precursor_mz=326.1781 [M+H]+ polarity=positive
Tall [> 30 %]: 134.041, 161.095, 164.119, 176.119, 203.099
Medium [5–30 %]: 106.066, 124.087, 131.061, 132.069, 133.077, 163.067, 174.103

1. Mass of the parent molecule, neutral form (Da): 325.1703
2. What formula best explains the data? C18H20FN5
3. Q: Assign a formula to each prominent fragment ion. 176.119 C10H14N3+, 164.119 C9H14N3+, 134.041 C8H5FN+
4. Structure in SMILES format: CN(C)c1ccc(C2CCCN2Cc2cc(F)ccc2C#N)nn1
5. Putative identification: 2-({2-[6-(dimethylamino)pyridazin-3-yl]pyrrolidin-1-yl}methyl)-4-fluorobenzonitrile
6. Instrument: Bruker timsTOF Pro 2
7. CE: 40 eV
8. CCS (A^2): 174.7
